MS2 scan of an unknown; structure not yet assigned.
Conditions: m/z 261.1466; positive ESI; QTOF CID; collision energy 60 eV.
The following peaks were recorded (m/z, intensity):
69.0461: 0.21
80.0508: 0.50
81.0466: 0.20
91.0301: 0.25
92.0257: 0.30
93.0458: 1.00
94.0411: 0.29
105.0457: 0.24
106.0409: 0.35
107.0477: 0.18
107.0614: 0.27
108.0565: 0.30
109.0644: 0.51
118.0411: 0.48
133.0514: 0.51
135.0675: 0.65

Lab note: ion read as [M+H]+, so M = 261.1466 - 1.0073 = 260.1393 Da.
Mass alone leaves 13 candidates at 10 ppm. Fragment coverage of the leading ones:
C9H17FN6O2 -1.5 ppm, 60%
C12H16N6O +2.9 ppm, 100%
C10H21N4O2P -3.4 ppm, 56%
C16H20O3 -7.4 ppm, 36%
C11H20N2O5 +8.1 ppm, 51%
Formula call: C12H16N6O | +2.9 ppm | RDBE 8
Main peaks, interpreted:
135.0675 C6H7N4+, loss of C6H10N2O
133.0514 C6H5N4+, loss of C6H12N2O
94.0411 C4H4N3+, loss of C8H13N3O
92.0257 C4H2N3+, loss of C8H15N3O
80.0508 C5H6N+, loss of C7H11N5O
Product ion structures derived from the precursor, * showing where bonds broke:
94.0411 *c1cc(*)nc(N)n1
92.0257 *c1cc(*)nc(N)n1
80.0508 *CCN(*)C1CC1
Record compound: 2-{[2-amino-6-(1H-pyrazol-1-yl)pyrimidin-4-yl](cyclopropyl)amino}ethan-1-ol [C12H16N6O] Nc1nc(N(CCO)C2CC2)cc(-n2cccn2)n1
